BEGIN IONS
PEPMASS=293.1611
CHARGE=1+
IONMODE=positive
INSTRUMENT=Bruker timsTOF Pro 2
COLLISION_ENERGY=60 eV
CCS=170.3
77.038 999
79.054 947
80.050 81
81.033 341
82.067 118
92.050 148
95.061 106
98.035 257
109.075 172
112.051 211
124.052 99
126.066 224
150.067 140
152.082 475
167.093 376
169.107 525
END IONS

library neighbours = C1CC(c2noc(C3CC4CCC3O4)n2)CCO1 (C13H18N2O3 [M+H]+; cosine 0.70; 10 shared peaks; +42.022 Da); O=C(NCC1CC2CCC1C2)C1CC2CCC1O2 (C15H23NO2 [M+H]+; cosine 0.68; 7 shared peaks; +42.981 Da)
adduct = [M+H]+
neutral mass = 292.1535
formula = C14H20N4O3
fragments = 169.107 C7H13N4O+, 79.054 C6H7+, 77.038 C6H5+
smiles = C1(c2n[nH]c(=O)[nH]2)CCN(C(=O)C2CC3CCC2O3)CC1
name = 5-{1-[(1S,2R,4R)-7-oxabicyclo[2.2.1]heptane-2-carbonyl]piperidin-4-yl}-2,3-dihydro-1H-1,2,4-triazol-3-one
